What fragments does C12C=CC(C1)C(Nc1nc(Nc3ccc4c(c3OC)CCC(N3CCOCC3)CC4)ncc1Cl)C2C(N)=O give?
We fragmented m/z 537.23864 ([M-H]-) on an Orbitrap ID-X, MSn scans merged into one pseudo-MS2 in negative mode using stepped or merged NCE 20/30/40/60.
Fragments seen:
+++ (30-100%): 412.15276 471.18956 | ++ (5-30%): 376.17600 387.14485 428.18406 537.23633 | + (0-5%): 260.15161 263.09211 285.14670 402.16819 413.16049 456.16658
